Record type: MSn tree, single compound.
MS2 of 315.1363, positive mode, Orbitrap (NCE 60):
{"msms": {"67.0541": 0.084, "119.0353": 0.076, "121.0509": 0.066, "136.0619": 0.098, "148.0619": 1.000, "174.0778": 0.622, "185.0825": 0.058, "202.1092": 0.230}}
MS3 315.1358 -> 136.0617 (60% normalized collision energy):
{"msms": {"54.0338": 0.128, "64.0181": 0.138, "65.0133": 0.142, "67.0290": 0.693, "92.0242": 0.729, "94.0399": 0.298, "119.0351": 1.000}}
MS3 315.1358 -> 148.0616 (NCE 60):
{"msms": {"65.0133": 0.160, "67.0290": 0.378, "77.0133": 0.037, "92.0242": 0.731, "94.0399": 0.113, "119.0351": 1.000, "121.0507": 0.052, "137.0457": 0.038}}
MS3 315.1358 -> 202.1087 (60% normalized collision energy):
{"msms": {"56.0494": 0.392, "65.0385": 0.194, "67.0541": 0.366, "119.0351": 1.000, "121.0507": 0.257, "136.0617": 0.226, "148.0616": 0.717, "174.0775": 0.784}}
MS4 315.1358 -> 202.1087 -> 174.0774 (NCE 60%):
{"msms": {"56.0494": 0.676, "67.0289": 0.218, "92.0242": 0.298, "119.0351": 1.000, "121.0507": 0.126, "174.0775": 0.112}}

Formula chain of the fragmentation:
C15H16FN6O+ -(C10H10FNO)-> C5H6N5+
C15H16FN6O+ -(C9H10FNO)-> C6H6N5+
C15H16FN6O+ -(C5H4FNO)-> C10H12N5+ -(C2H4)-> C8H8N5+
ADDUCT	[M+H]+
FORMULA	C15H15FN6O
NAME	6-(3-{[(5-fluoropyridin-2-yl)oxy]methyl}pyrrolidin-1-yl)-9H-purine
SMILES	Fc1ccc(OCC2CCN(c3ncnc4nc[nH]c34)C2)nc1
